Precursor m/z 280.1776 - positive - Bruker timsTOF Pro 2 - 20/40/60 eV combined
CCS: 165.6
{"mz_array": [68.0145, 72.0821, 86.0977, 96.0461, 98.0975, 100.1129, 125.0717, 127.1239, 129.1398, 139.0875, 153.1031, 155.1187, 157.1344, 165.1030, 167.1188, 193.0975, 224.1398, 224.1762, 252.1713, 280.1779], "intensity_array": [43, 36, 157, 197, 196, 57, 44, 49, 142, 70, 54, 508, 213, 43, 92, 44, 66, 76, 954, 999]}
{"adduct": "[M+H]+", "formula": "C13H21N5O2", "smiles": "CCCN1CCCN(C(=O)c2cnnn2CC)CC1=O"}
